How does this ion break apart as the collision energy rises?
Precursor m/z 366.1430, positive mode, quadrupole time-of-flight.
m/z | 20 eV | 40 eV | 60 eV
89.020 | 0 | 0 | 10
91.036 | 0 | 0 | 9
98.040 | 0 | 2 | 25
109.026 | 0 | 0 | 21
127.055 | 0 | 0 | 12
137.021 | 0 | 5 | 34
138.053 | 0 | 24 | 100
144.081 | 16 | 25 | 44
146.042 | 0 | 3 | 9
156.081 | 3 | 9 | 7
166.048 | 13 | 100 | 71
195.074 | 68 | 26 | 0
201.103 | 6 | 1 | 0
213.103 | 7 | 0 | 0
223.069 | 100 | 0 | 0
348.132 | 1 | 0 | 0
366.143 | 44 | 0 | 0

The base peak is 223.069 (C8H10F3N2O2+) when the collision energy is low and 138.053 (C5H7F3N+) when it is high.
Fragmented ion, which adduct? [M+H]+
List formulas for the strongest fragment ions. 223.069 C8H10F3N2O2+; 195.074 C7H10F3N2O+; 166.048 C6H7F3NO+; 144.081 C10H10N+; 138.053 C5H7F3N+; 137.021 C5H4F3O+; 127.055 C10H7+; 109.026 C4H4F3+
Predicted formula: C18H18F3N3O2
Structure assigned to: rac-N-(naphthalen-1-yl)-2-{[(3R,4R)-4-(trifluoromethyl)pyrrolidin-3-yl]formamido}acetamide
Translate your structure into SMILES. O=C(CNC(=O)C1CNCC1C(F)(F)F)Nc1cccc2ccccc12
